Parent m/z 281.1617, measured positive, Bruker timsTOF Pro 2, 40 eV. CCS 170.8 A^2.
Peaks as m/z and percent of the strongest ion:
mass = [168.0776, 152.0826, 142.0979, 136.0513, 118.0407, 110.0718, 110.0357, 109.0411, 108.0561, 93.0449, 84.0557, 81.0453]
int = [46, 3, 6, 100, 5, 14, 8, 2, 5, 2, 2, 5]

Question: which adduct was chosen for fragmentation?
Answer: [M+H]+
Question: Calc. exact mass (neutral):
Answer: 280.1535
Question: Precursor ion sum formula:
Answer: C13H21N4O3+
Question: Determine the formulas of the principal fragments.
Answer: 168.0776 C7H10N3O2+; 142.0979 C6H12N3O+; 136.0513 C6H6N3O+; 118.0407 C6H4N3+; 110.0718 C5H8N3+; 110.0357 C4H4N3O+; 108.0561 C5H6N3+; 81.0453 C4H5N2+
Question: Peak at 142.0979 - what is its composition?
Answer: C6H12N3O+
Question: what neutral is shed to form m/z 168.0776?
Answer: C6H11NO
Question: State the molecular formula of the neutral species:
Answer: C13H20N4O3
Question: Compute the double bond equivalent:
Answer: 6
Question: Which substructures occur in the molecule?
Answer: amide; methoxy; pyrazole
Question: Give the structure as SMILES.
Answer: COCCn1ccc(NC(=O)C(=O)NCC2CCC2)n1
